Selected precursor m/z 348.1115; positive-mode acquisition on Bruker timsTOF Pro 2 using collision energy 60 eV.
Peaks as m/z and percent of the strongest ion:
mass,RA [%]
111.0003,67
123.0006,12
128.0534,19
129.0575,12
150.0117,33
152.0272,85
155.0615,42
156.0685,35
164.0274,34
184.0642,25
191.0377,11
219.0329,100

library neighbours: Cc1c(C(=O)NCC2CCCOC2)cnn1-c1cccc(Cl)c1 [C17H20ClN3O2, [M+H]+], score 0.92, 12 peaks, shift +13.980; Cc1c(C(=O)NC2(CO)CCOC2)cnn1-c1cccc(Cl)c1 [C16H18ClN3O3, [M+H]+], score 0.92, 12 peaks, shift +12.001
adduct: [M+H]+
formula: C17H18ClN3O3
fragments: 219.0329 C11H8ClN2O+; 191.0377 C10H8ClN2+; 156.0685 C10H8N2+; 111.0003 C6H4Cl+
smiles: Cc1c(C(=O)NC(C)(C(=O)O)C2CC2)cnn1-c1cccc(Cl)c1
